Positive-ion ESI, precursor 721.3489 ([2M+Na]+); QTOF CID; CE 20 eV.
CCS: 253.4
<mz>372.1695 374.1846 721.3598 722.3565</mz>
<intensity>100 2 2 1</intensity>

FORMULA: C21H23N3O2
